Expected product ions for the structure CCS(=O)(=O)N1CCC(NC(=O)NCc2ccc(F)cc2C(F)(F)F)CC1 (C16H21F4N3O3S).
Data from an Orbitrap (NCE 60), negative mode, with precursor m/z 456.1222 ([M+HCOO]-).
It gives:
44.998,100
63.962,12 O2S-
93.001,32 C2H5O2S-
108.012,8 C2H6NO2S-
145.026,6
163.017,8
163.054,6
191.085,8 C7H15N2O2S-
